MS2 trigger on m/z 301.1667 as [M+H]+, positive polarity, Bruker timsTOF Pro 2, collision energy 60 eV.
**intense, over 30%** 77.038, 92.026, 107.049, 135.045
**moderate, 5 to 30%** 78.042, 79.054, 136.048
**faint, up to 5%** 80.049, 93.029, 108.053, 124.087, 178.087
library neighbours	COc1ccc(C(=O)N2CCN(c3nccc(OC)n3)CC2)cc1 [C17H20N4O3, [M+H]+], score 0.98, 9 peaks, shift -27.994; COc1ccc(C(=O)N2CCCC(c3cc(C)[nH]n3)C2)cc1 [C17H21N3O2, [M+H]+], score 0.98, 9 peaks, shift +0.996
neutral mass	300.1586
candidate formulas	C9H20N10S (+0.4 ppm), C16H20N4O2 (+2.7 ppm), C11H18F2N8 (-9.4 ppm); 25 CHNOPSFCl formulas within 10 ppm
formula	C16H20N4O2
fragments	135.045 C8H7O2+; 107.049 C7H7O+; 77.038 C6H5+
smiles	COc1ccc(C(=O)NCCNc2nc(C)cnc2C)cc1
